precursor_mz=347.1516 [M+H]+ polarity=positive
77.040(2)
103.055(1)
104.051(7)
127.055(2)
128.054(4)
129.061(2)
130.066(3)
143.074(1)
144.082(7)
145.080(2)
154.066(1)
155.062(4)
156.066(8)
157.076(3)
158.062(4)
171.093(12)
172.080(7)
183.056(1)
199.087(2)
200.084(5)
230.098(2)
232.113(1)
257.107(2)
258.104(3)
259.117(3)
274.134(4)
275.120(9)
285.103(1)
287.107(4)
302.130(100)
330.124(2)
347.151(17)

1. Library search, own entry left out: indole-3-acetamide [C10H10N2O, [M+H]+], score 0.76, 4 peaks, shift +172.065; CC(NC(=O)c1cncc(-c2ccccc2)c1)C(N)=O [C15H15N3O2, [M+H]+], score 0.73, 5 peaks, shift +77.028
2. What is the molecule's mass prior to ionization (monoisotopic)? 346.1430
3. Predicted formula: C20H18N4O2
4. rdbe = 14
5. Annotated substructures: amide; benzene ring
6. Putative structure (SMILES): CC(NC(=O)c1cnnc(-c2ccccc2)c1)(C(N)=O)c1ccccc1
7. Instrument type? Bruker timsTOF Pro 2
8. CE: 20/40/60 eV combined
9. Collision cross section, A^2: 189.7
